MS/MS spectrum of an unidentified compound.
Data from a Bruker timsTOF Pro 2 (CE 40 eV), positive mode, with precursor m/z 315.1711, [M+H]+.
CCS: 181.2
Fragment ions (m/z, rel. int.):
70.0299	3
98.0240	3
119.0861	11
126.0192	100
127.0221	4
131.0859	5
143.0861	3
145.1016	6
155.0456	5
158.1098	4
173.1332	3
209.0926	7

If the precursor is [M+H]+, then M = 315.1711 - 1.0073 = 314.1638 Da.
At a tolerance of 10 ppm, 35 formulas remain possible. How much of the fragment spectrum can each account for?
C15H23FN2O4 -1.2 ppm, 93%
C18H22N2O3 +2.5 ppm, 95%
C15H26N2O3S -8.2 ppm, 96%
Result: C18H22N2O3 (+2.5 ppm, RDBE 9). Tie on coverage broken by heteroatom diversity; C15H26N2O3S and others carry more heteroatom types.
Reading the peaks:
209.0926 C10H13N2O3+, loss of C8H10
145.1016 C11H13+, loss of C7H10N2O3
131.0859 C10H11+, loss of C8H12N2O3
126.0192 C5H4NO3+, loss of C13H19N
119.0861 C9H11+, loss of C9H12N2O3
Structure: COc1cc(C(=O)N2CCC(c3cc(C)ccc3C)CC2)on1 (C18H22N2O3).
